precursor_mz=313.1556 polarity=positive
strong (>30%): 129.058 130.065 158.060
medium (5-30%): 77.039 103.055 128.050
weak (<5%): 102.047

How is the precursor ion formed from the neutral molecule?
[M+H]+
Identify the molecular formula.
C18H20N2O3
RDBE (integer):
10
Enter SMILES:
CCOC(=O)C1CCN(C(=O)c2cccc3ncccc23)CC1
Instrument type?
Bruker timsTOF Pro 2
Collision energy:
60 eV
Collision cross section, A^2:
179.8
